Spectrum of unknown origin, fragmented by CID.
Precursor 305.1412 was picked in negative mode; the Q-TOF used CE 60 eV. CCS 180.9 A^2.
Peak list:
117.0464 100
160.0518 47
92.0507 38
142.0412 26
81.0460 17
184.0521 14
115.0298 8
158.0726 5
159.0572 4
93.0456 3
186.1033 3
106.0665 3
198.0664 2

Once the [M-H]- adduct is accounted for, M = 305.1412 + 1.0073 = 306.1485 Da.
Taking C18H18N4O from the 28 candidates at 10 ppm (+1.4 ppm error, RDBE 12).
Annotated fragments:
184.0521 C10H6N3O-, loss of C8H11N
160.0518 C8H6N3O-, loss of C10H11N
142.0412 C8H4N3-, loss of C10H13NO
117.0464 C7H5N2-, loss of C11H12N2O
115.0298 C7H3N2-, loss of C11H14N2O
92.0507 C6H6N-, loss of C12H11N3O
81.0460 C4H5N2-, loss of C14H12N2O
For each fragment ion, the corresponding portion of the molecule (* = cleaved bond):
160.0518 *Nc1nc2ccccc2c(=O)[nH]1
92.0507 *N(*)c1ccccc1
81.0460 *NC1CCN(*)C1
Formula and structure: C18H18N4O; N(c1nc2ccccc2c(=O)[nH]1)C1CCN(c2ccccc2)C1
